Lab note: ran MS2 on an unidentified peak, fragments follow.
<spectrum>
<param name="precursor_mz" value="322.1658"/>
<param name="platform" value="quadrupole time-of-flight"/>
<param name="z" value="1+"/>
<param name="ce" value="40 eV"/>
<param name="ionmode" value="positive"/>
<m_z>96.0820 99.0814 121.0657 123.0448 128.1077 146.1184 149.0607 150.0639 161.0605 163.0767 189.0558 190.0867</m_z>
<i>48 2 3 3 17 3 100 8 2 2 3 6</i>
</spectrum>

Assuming [M+H]+, subtracting the adduct gives 322.1658 - 1.0073 = 321.1585 Da for the neutral.
10 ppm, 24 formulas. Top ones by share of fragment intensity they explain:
C17H23NO5 +2.8 ppm, 69%
C15H20FN5O2 -4.9 ppm, 67%
C11H24N5O4P +6.0 ppm, 18%
C16H24N3O2P -6.5 ppm, 67%
Selected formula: C17H23NO5 (error +2.8 ppm, RDBE 7).
What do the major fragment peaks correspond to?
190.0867 C11H12NO2+, loss of C6H12O3
189.0558 C11H9O3+, loss of C6H15NO2
149.0607 C9H9O2+, loss of C8H15NO3
128.1077 C7H14NO+, loss of C10H10O4
96.0820 C6H10N+, loss of C11H14O5
Interpreted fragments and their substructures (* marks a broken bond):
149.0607 *Cc1ccc2c(c1)OCCO2
128.1077 *N1CCC(*)(COC)CC1
Hence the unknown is c12cc(CC(=O)N3CCC(O)(COC)CC3)ccc1OCCO2, corresponding to C17H23NO5.
Positional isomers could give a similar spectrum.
